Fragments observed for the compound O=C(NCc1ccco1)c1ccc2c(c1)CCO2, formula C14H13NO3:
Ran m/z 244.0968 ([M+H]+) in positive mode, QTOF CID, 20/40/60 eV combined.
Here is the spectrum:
{69.9921:32 / 70.0286:3 / 81.0335:33 / 91.0540:18 / 98.0235:14 / 104.0494:8 / 119.0495:8 / 147.0444:100}
Collision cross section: 153.5
